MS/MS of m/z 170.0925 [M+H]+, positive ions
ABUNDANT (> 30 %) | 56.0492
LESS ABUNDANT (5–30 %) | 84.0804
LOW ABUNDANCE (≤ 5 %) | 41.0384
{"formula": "C7H11N3O2", "precursor_ion": "C7H12N3O2+", "groups": "carboxylic acid", "smiles": "OC(=O)c1nnn(CC)c1CC", "instrument": "Orbitrap ID-X", "collision_energy": "NCE 60"}
